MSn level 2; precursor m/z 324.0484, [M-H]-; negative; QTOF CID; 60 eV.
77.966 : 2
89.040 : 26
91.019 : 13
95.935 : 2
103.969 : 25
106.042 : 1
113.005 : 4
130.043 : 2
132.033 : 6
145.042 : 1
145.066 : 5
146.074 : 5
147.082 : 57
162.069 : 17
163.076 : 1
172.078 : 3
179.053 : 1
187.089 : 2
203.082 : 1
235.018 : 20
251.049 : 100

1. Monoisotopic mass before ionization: 325.0555
2. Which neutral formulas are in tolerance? C13H15N3O3S2 (+0.6 ppm), C9H18ClF2NO5S (-1.7 ppm), C11H6F3N7O2 (+6.7 ppm); 83 CHNOPSFCl formulas within 10 ppm
3. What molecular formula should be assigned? C13H15N3O3S2
4. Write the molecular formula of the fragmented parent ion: C13H14N3O3S2-
5. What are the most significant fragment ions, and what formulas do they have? 147.082 C10H11O-, 145.066 C10H9O-, 113.005 C5H5OS-, 91.019 C6H3O-, 89.040 C7H5-
6. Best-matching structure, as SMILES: Cc1nnc(NS(=O)(=O)c2cccc3c2OC(C)(C)C3)s1
